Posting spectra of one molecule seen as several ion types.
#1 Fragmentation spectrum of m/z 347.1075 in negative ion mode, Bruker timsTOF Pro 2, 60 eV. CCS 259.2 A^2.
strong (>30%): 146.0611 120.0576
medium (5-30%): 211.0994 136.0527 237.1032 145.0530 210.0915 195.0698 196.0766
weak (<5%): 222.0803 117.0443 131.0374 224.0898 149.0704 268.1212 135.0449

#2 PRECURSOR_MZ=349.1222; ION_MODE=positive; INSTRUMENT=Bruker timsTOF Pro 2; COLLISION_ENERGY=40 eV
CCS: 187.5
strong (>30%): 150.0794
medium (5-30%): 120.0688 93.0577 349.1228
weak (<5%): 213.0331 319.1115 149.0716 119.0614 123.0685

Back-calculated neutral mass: 348.1148 from 347.1075 as [M-H]-, 348.1149 from 349.1222 as [M+H]+.
Composition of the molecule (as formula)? C17H20N2O4S
Can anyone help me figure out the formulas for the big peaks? from the [M+H]+ precursor, 150.0794 C8H10N2O+, 120.0688 C7H8N2+, 93.0577 C6H7N+
Which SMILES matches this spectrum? c1c(S(=O)(=O)Nc2cnc3c(c2)COCC3)cc(C)c(OC)c1C
